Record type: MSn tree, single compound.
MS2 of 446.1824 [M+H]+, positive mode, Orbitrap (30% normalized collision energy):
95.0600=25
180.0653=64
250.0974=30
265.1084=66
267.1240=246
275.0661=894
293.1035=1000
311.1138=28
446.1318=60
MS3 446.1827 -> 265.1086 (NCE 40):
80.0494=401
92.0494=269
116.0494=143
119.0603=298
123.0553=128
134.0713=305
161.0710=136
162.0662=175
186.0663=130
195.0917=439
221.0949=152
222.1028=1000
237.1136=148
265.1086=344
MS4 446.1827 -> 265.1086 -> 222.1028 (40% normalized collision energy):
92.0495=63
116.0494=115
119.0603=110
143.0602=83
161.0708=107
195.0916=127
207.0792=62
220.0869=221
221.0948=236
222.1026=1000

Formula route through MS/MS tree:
C24H24N5O4+ -(C9H11NO3)-> C15H13N4O+ -(CHNO)-> C14H12N3+
formula	C24H23N5O4
smiles	COc1cc(NC(=O)N2CCc3c(nc4cc(-c5ccccc5)[nH]n4c3=O)C2)cc(OC)c1
